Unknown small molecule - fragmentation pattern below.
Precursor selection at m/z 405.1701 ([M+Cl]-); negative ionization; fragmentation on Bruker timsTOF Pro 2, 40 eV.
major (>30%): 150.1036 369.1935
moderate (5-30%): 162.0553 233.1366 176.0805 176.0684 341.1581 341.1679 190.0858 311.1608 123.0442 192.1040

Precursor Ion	C20H26ClN4O3-
Neutral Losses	ClH (hydrogen chloride) to 369.1935
Formula	C20H26N4O3
Rdbe	10
Smiles	C1CC1N(Cc1ccc(O)c(OC)c1)C(=O)Nc1cc(C2CCC2)nn1C
